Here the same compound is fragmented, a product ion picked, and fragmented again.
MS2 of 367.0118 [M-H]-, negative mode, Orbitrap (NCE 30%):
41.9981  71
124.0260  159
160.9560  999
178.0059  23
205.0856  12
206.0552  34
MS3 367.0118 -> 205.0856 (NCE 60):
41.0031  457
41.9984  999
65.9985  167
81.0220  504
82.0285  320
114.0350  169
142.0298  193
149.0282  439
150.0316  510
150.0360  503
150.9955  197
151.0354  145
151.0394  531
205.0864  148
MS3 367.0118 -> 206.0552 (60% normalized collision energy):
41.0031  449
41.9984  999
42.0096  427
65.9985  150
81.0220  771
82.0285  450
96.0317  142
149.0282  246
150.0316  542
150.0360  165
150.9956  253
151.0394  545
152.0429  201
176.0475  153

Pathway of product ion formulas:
C13H9Cl2N6O3- -(C6H3Cl2O)-> C7H6N6O2-
Q: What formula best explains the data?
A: C13H10Cl2N6O3
Q: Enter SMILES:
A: O=C(NCc1nn[nH]n1)c1cc(COc2c(Cl)cccc2Cl)on1
